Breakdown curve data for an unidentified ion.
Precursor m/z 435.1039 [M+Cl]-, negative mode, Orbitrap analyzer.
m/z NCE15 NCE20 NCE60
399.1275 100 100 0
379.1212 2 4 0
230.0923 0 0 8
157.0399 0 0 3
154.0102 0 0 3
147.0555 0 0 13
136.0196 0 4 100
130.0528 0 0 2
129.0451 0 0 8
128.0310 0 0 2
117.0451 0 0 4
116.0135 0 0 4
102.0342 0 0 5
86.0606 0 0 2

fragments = 399.1275 C20H17F2N4O3-, 147.0555 C8H7N2O-
formula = C20H18F2N4O3
smiles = O=C(Cn1nc(C(=O)N2CCOCC2)c2ccccc21)Nc1ccc(F)cc1F
name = N-(2,4-DIFLUOROPHENYL)-2-[3-(MORPHOLINE-4-CARBONYL)-1H-INDAZOL-1-YL]ACETAMIDE
